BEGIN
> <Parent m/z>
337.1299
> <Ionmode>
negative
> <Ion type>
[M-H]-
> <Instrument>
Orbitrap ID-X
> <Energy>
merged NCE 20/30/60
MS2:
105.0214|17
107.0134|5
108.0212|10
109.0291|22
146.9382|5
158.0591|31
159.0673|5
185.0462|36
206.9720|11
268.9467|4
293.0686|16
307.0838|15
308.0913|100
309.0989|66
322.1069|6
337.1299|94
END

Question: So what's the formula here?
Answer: C18H18N4O3
Question: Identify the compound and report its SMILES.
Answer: CCOc1ccc(C(=O)Nc2cccc(-c3ncn[nH]3)c2)cc1OC
